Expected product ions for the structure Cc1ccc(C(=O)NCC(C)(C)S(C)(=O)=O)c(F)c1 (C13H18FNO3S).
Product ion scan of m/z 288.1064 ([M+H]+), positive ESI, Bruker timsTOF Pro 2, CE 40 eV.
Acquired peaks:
m/z 137.0404 (100)
m/z 109.0452 (12)
m/z 83.0293 (2)
Ion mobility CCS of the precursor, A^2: 159.3
